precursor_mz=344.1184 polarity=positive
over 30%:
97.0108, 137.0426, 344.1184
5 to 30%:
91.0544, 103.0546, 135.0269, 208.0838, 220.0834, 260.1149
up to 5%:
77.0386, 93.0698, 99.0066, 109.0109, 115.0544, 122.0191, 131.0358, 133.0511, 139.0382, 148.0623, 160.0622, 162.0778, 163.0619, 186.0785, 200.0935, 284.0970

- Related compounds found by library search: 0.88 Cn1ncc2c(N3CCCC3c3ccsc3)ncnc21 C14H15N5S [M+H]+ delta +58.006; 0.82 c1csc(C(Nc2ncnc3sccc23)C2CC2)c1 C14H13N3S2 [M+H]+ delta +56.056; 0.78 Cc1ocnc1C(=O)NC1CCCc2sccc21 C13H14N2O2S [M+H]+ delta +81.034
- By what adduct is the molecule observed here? [M+H]+
- Exact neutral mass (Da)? 343.1103
- Which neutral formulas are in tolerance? C11H20F2N3O5P (+0.8 ppm), C16H14F5N3 (+1.0 ppm), C16H17N5O2S (+2.4 ppm), C19H19FNO2P (-7.6 ppm), C15H16F3N3O3 (-9.5 ppm); 72 CHNOPSFCl formulas within 10 ppm
- Candidate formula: C16H17N5O2S
- Give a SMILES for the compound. COC(=O)Cn1ncc2c(N3CCCC3c3ccsc3)ncnc21
- Instrument: Bruker timsTOF Pro 2
- Collision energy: 20/40/60 eV combined
- CCS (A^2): 178.8
